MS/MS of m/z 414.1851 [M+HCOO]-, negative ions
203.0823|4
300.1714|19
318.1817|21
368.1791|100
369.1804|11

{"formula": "C18H25F2N3O3", "fragments": "368.1791 C18H24F2N3O3-, 318.1817 C17H24N3O3-, 300.1714 C17H22N3O2-", "groups": "alcohol; aniline nitrogen; urea; benzene ring; pyrrolidine", "smiles": "CC1CCN(C(=O)NC2CCN(c3ccccc3OC(F)F)C2)C1CO", "instrument": "Bruker timsTOF Pro 2", "collision_energy": "20/40/60 eV combined", "ccs": "194.2"}
